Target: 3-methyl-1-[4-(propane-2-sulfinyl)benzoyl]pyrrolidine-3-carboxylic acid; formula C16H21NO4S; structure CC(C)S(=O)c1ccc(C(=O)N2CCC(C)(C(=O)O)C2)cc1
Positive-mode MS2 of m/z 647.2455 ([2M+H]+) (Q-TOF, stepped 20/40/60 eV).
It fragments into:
```text
- 130.087 Th, 5
- 153.001 Th, 33
- 236.075 Th, 4
- 264.069 Th, 7
- 282.081 Th, 69
- 324.128 Th, 100
- 647.248 Th, 8
```
Ion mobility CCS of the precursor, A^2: 242.6
